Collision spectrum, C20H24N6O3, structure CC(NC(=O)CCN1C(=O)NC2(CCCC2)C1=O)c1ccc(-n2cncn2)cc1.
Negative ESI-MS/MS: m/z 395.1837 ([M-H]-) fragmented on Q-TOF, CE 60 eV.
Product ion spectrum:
144.056, 0.06 <C8H6N3->
153.067, 1.00 <C7H9N2O2->
160.065, 0.02
